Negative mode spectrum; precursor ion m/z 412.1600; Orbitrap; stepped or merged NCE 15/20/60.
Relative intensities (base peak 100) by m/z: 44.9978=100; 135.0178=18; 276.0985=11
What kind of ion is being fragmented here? [M+HCOO]-. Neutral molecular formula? C17H20F3N5O. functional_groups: amide, piperidine, pyrazole, trifluoromethyl. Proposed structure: O=C(c1cnn2c1CCCC2)N1CCC(n2ccc(C(F)(F)F)n2)CC1.
